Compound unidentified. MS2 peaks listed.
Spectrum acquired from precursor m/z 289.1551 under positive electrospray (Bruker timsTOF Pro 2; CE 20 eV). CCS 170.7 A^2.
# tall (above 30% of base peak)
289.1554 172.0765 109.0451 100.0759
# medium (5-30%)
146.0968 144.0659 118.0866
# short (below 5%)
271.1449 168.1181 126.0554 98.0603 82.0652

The [M+H]+ assignment implies a neutral mass of 289.1551 - 1.0073 = 288.1478 Da.
Mass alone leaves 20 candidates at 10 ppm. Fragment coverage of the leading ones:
C7H22FN6O3P +1.1 ppm, 69%
C16H20N2O3 +1.5 ppm, 74%
C13H21FN2O4 -2.5 ppm, 63%
C10H21N6O2P +5.1 ppm, 71%
C9H17FN8O2 +6.8 ppm, 64%
The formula C16H20N2O3 best accounts for the observed fragments, at +1.5 ppm and RDBE 8.
Going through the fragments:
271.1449 C16H19N2O2+, loss of water (H2O)
172.0765 C11H10NO+, loss of C5H11NO2
146.0968 C10H12N+, loss of C6H9NO3
144.0659 C6H10NO3+, loss of C10H11N
118.0866 C5H12NO2+, loss of C11H9NO
100.0759 C5H10NO+, loss of C11H11NO2
82.0652 C5H8N+, loss of C11H13NO3
Spectrum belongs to (3S,5S)-1-(4,5-dimethyl-1H-indole-2-carbonyl)-5-(hydroxymethyl)pyrrolidin-3-ol (C16H20N2O3); structure given as Cc1ccc2[nH]c(C(=O)N3CC(O)CC3CO)cc2c1C.
